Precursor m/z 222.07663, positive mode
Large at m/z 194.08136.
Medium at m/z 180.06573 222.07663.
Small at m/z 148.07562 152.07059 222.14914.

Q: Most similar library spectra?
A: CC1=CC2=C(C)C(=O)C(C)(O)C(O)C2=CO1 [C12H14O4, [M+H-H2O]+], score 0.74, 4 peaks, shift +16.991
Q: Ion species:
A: [M+H-H2O]+
Q: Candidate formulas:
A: C11H13NO5 (+2.3 ppm), C8H14FNO6 (-2.5 ppm), C9H15F2NO2S (+3.2 ppm), C12H9N5O (-3.3 ppm); 6 CHNOPSFCl formulas within 5 ppm
Q: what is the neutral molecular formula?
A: C11H13NO5
Q: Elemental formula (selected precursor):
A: C11H12NO4+
Q: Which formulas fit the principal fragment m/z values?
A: 194.08136 C10H12NO3+; 180.06573 C9H10NO3+; 148.07562 C9H10NO+
Q: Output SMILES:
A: c1(CC(=O)O)c(CCC(=O)O)c[nH]c1C(C)=O
Q: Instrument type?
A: Orbitrap ID-X
Q: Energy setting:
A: NCE 15
